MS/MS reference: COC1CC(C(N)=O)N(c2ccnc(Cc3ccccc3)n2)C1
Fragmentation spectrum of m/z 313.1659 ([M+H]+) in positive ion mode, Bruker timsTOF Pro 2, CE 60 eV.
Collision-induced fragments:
210.103 999 C13H12N3+
169.076 340 C11H9N2+
92.050 318
132.056 276 C7H6N3+
91.055 272 C7H7+
236.119 254 C15H14N3+
198.102 130 C12H12N3+
183.092 124 C12H11N2+
184.097 107
119.061 54
238.134 52 C15H16N3+
185.107 50
94.052 40 C5H6N2+
171.089 35
104.050 31
186.106 30
168.068 29 C11H8N2+
93.045 28 C5H5N2+
68.049 26 C4H6N+
105.045 25 C6H5N2+
